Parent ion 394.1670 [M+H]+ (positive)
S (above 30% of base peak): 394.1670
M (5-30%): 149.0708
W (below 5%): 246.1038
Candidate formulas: C21H20FN5O2 (-1.0 ppm), C12H22F2N9O2P (-1.2 ppm), C24H19N5O (+1.9 ppm); 51 CHNOPSFCl formulas within 5 ppm. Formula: C21H20FN5O2. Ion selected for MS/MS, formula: C21H21FN5O2+. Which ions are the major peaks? 246.1038 C13H13FN3O+, 149.0708 C8H9N2O+. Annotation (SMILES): COc1ccc(-c2ncnc(N3CCN(C(=O)c4ccccn4)CC3)c2F)cc1. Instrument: Orbitrap ID-X. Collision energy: NCE 20.
